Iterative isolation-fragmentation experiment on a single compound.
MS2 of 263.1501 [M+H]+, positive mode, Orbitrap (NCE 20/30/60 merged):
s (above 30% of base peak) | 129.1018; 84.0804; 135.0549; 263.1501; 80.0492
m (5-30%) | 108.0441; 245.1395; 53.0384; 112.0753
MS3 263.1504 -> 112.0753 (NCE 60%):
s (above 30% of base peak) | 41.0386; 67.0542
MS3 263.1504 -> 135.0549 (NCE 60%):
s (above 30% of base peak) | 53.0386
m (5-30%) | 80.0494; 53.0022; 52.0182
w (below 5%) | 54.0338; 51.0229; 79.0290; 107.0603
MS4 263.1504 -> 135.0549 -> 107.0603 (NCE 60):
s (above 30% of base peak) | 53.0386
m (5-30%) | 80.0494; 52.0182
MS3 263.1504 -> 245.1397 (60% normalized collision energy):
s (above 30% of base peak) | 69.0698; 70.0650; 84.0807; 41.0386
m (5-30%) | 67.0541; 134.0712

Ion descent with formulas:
C13H19N4O2+ -(C7H9N3O)-> C6H10NO+
C13H19N4O2+ -(C6H12N2O)-> C7H7N2O+ -(CO)-> C6H7N2+
C13H19N4O2+ -(H2O)-> C13H17N4O+
What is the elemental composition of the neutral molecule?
C13H18N4O2
Best-matching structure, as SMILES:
CCc1ncncc1C(=O)NC1CCCCNC1=O
